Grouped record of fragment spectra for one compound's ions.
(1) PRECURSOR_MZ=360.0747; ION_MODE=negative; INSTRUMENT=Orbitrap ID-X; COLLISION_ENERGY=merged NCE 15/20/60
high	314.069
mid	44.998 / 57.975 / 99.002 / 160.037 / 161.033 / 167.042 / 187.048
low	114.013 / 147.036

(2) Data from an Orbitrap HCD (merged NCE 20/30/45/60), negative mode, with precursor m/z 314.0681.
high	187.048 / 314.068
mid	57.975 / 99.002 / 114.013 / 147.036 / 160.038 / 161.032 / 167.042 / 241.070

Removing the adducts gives 315.0765 from 360.0747 as [M+HCOO]-, 315.0754 from 314.0681 as [M-H]-.
Formula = C12H12F3N5S
Fragments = from the [M-H]- precursor, 187.048 C8H6F3N2-, 161.032 C6H4F3N2-, 160.038 C7H5F3N-, 114.013 C3H4N3S-, 99.002 C3H3N2S-
Smiles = Cc1nnc(N2CC(Nc3ccc(C(F)(F)F)cn3)C2)s1
